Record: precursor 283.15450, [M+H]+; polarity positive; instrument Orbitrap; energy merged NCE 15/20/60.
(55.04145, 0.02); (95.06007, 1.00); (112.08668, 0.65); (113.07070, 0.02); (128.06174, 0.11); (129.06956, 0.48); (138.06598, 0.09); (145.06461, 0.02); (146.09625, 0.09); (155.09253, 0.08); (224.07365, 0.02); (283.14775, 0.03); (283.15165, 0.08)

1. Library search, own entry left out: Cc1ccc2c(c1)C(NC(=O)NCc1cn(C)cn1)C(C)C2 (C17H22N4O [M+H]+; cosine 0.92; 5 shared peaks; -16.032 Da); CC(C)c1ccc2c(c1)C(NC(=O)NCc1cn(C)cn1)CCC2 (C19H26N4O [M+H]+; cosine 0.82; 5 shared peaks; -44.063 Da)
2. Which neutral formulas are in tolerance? C8H22N6O3S (-0.7 ppm), C15H22O5 (+1.8 ppm), C16H18N4O (-3.0 ppm), C10H23ClN4O3 (+4.8 ppm); 10 CHNOPSFCl formulas within 5 ppm
3. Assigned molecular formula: C16H18N4O
4. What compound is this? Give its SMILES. c12ccccc1C1CCC2N1C(=O)NCc1ccn(C)n1
